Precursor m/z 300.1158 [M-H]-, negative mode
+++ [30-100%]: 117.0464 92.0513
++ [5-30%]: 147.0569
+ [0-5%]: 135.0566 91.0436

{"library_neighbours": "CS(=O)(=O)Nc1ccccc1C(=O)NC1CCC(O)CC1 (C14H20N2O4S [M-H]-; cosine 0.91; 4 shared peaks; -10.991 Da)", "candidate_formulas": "C16H16FN3O2 (+1.4 ppm), C15H21ClFNO2 (-4.7 ppm), C12H25Cl2NO3 (+6.4 ppm); 33 CHNOPSFCl formulas within 10 ppm", "formula": "C16H16FN3O2", "fragments": "147.0569 C8H7N2O-, 135.0566 C7H7N2O-", "smiles": "NC(=O)Nc1ccc(C(=O)NCCc2ccc(F)cc2)cc1", "instrument": "Bruker timsTOF Pro 2", "collision_energy": "60 eV", "ccs": "178.5"}
